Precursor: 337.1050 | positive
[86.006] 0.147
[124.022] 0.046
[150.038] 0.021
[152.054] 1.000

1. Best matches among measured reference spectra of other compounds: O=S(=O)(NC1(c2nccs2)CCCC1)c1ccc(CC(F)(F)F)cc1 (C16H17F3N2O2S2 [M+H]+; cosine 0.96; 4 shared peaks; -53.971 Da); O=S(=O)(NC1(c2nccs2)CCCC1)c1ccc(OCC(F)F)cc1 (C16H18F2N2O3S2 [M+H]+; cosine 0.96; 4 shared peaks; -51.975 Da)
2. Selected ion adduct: [M+H]+
3. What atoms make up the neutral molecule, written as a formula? C16H20N2O2S2
4. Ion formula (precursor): C16H21N2O2S2+
5. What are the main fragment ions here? 152.054 C8H10NS+; 124.022 C6H6NS+; 86.006 C3H4NS+
6. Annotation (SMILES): Cc1ccc(C)c(S(=O)(=O)NC2(c3nccs3)CCCC2)c1
7. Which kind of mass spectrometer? Bruker timsTOF Pro 2
8. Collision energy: 40 eV
9. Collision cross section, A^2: 172.8
